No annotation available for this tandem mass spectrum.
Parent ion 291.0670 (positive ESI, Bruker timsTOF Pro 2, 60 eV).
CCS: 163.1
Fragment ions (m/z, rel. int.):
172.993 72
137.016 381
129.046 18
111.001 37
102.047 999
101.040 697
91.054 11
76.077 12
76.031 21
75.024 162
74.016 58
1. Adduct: [M+H]+
2. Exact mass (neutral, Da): 290.0589
3. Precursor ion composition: C12H17Cl2N2O2+
4. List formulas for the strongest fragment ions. 172.993 C8H7Cl2+; 137.016 C8H6Cl+; 111.001 C6H4Cl+; 102.047 C8H6+; 101.040 C8H5+; 75.024 C6H3+; 74.016 C6H2+
5. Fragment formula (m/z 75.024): C6H3+
6. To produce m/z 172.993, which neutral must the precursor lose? C4H10N2O2
7. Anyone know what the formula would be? C12H16Cl2N2O2
8. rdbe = 5
9. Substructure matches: alcohol; urea; benzene ring; aryl chloride
10. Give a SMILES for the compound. CC(O)CNC(=O)NC(C)c1cc(Cl)ccc1Cl
